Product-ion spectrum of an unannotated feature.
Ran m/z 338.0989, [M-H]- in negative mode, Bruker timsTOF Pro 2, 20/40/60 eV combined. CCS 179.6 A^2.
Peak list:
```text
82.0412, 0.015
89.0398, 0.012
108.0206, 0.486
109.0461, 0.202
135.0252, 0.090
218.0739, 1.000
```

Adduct [M-H]- -> M = 338.0989 + 1.0073 = 339.1062 Da
formula_candidates=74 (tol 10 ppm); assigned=C15H18FN3O3S; error=+2.6 ppm; rdbe=8
Fragments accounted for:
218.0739 C11H9FN3O-, loss of C4H8O2S
135.0252 C8H4FO-, loss of C7H13N3O2S
109.0461 C7H6F-, loss of C8H11N3O3S
108.0206 C4H2N3O-, loss of C11H15FO2S
Substructure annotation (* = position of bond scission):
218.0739 *n1ccc(NC(=O)Cc2cccc(F)c2)n1
135.0252 *C(=O)Cc1cccc(F)c1
109.0461 *Cc1cccc(F)c1
108.0206 *C(=O)Nc1ccn(*)n1
Correct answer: CCS(=O)(=O)CCn1ccc(NC(=O)Cc2cccc(F)c2)n1 with formula C15H18FN3O3S
